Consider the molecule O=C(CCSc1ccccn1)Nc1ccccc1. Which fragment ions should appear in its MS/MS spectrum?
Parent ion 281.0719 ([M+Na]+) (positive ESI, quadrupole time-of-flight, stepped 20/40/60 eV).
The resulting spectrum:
- +++ > 30 %: 170.0584	281.0718
- + ≤ 5 %: 92.0524	134.0074	136.0369	171.0573
